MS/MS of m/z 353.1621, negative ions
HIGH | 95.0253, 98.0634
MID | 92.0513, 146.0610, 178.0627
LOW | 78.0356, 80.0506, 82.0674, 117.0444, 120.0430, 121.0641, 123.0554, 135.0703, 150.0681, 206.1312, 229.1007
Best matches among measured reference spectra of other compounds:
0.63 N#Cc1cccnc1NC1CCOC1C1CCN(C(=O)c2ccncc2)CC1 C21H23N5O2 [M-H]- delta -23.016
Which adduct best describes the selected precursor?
[M-H]-
Formula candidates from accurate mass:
C19H22N4O3 (+0.5 ppm), C15H27FO8 (+1.1 ppm), C11H27ClN8OS (-6.6 ppm); 53 CHNOPSFCl formulas within 10 ppm
Give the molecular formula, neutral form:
C19H22N4O3
Fragment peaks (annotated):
178.0627 C8H8N3O2-, 95.0253 C4H3N2O-, 92.0513 C6H6N-
Groups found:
amide; benzene ring; piperidine
Connectivity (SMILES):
O=C(Nc1ccccc1)C(=O)N1CCCCC1c1nnc(C2CCC2)o1
Instrument:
Bruker timsTOF Pro 2
Which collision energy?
60 eV
Collision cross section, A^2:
189.4
